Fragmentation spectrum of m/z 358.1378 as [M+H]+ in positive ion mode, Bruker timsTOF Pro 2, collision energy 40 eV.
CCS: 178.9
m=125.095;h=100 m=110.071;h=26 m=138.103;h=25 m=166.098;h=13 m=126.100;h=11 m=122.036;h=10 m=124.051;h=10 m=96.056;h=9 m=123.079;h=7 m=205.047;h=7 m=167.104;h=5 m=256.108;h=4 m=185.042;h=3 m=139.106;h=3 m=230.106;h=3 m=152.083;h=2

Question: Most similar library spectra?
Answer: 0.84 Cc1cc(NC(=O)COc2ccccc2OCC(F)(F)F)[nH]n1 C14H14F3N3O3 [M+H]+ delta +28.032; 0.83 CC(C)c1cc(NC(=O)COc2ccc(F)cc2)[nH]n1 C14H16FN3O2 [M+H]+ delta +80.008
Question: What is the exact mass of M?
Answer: 357.1300
Question: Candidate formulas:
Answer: C11H24FN5O3S2 (+0.2 ppm), C16H18F3N3O3 (+1.4 ppm), C15H29Cl2NO2S (+2.6 ppm); 77 CHNOPSFCl formulas within 10 ppm
Question: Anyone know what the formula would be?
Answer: C16H18F3N3O3
Question: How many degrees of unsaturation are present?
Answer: 8
Question: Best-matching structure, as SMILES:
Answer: n1[nH]c(NC(=O)COc2ccccc2OCC(F)(F)F)cc1C(C)C
Question: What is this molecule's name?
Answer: N-[3-(propan-2-yl)-1H-pyrazol-5-yl]-2-[2-(2,2,2-trifluoroethoxy)phenoxy]acetamide
